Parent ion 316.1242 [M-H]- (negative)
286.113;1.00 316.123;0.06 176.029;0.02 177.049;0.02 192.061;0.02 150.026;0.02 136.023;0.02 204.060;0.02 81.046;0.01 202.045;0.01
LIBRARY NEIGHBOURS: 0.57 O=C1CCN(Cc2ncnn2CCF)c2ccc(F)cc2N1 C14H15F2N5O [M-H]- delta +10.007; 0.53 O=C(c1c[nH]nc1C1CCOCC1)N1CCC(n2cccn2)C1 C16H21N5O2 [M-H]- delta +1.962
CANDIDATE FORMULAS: C15H19N5OS (+1.4 ppm), C11H24FNO6S (+2.0 ppm), C14H23NO5S (+5.6 ppm); 40 CHNOPSFCl formulas within 10 ppm
FORMULA: C15H19N5OS
FRAGMENTS: 286.113 C14H16N5S-
SMILES: CCc1cc2c(NC(CO)c3ccnn3C)nc(C)nc2s1
INSTRUMENT: Bruker timsTOF Pro 2
COLLISION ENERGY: 20/40/60 eV combined
CCS: 178.0
